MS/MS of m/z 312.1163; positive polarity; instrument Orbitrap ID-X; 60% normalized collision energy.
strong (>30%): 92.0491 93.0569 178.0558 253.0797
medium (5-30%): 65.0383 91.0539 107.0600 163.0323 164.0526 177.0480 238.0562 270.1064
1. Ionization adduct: [M+H]+
2. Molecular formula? C17H17N3OS
3. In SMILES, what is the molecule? CC(=O)N(Cc1cccnc1)c1nc2cc(C)c(C)cc2s1
